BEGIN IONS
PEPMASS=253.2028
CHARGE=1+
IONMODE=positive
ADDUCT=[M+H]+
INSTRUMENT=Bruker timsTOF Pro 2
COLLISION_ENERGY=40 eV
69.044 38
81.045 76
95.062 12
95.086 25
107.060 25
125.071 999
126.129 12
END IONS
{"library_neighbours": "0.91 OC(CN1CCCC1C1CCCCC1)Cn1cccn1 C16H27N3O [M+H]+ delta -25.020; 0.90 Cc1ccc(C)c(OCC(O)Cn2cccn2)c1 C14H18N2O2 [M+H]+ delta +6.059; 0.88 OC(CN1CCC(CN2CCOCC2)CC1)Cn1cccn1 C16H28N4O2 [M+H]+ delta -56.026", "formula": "C13H24N4O", "smiles": "NC1CCCCCN(CC(O)Cn2cccn2)C1", "name": "1-(3-aminoazocan-1-yl)-3-(1H-pyrazol-1-yl)propan-2-ol"}
